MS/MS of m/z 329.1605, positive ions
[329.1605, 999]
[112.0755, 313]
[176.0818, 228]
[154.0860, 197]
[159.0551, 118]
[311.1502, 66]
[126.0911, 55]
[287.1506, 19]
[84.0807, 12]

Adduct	[M+H]+
Candidate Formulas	C15H22F2N4S (-0.3 ppm), C17H20N4O3 (-1.0 ppm), C11H21N8O2P (+2.2 ppm), C10H20N10OS (-3.1 ppm); 23 CHNOPSFCl formulas within 5 ppm
Formula	C17H20N4O3
Fragments	311.1502 C17H19N4O2+, 176.0818 C9H10N3O+, 159.0551 C9H7N2O+, 154.0860 C8H12NO2+, 112.0755 C6H10NO+
Rdbe	10
Smiles	CC(=O)N1CCC(C(=O)NCc2nccnc2-c2ccco2)CC1
Instrument	Orbitrap ID-X
Collision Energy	NCE 20
